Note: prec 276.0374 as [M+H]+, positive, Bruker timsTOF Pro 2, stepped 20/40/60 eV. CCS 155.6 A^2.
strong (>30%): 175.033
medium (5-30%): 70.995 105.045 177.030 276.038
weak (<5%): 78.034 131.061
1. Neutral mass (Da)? 275.0299
2. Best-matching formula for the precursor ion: C11H10N5S2+
3. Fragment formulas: 175.033 C9H7N2S+; 78.034 C5H4N+
4. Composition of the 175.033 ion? C9H7N2S+
5. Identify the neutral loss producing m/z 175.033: C2H3N3S
6. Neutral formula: C11H9N5S2
7. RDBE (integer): 10
8. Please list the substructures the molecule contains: aniline nitrogen; pyridine; thiazole
9. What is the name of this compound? N-{[2-(pyridin-2-yl)-1,3-thiazol-4-yl]methyl}-1,3,4-thiadiazol-2-amine
10. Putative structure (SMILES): c1ccc(-c2nc(CNc3nncs3)cs2)nc1
